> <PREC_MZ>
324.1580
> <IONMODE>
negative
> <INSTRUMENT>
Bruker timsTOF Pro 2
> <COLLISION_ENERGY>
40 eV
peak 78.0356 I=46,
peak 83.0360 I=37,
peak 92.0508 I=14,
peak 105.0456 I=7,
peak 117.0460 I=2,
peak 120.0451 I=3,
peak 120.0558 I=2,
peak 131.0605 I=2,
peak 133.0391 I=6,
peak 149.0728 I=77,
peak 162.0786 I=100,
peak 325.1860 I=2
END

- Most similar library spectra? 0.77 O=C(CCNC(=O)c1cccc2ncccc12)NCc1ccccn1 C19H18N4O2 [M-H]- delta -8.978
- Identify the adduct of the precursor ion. [M-H]-
- Possible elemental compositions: C18H22F3NO (-0.2 ppm), C16H19N7O (+0.5 ppm), C12H24FN3O6 (+1.1 ppm), C13H20FN7O2 (-3.0 ppm), C13H23N7OS (-9.9 ppm); 30 CHNOPSFCl formulas within 10 ppm
- Formula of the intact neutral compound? C16H19N7O
- Enter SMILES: Cc1nc2ncnn2c(NCCC(=O)NCc2ccncc2)c1C
